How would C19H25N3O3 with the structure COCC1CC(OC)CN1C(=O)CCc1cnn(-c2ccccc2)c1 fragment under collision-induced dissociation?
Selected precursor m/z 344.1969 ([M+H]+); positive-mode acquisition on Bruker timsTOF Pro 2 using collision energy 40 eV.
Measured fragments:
{157.0768, 100}  {114.0921, 52}  {146.1184, 41}  {82.0654, 35}  {71.0495, 5}  {80.0500, 5}  {130.0658, 4}  {128.0505, 4}
{312.1713, 3}  {127.0366, 3}  {167.0674, 2}
CCS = 179.1
